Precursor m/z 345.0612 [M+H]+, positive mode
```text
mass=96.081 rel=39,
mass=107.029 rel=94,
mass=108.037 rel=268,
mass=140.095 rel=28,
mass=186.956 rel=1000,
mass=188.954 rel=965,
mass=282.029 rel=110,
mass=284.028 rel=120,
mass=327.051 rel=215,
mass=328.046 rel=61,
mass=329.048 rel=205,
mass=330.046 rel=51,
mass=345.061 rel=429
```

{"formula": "C14H18BrFN2O2", "precursor_ion": "C14H19BrFN2O2+", "neutral_losses": "H2O (water) to 327.051", "groups": "amide, alcohol, tertiary amine, benzene ring, piperidine, aryl fluoride, aryl bromide", "smiles": "NC(=O)CC1(O)CCCN(Cc2ccc(Br)cc2F)C1", "name": "2-{1-[(4-bromo-2-fluorophenyl)methyl]-3-hydroxypiperidin-3-yl}acetamide", "instrument": "Bruker timsTOF Pro 2", "collision_energy": "stepped 20/40/60 eV", "ccs": "167.4"}
